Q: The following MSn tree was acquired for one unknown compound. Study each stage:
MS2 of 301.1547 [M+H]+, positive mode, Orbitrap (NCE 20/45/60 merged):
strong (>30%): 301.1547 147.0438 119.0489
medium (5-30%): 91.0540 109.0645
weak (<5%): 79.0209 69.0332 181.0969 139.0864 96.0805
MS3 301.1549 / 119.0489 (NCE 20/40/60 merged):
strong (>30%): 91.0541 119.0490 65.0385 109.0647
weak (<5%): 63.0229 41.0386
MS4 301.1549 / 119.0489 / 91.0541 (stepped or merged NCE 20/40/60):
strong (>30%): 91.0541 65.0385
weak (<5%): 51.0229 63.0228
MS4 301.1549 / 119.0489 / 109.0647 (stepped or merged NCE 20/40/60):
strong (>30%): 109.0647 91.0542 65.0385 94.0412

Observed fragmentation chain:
C17H21N2O3+, minus C9H14N2O2 gives C8H7O+, minus CO gives C7H7+
1. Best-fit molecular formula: C17H20N2O3
2. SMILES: C1C(=O)NCC12CCN(C(=O)c1ccc3c(c1)COC3)CC2
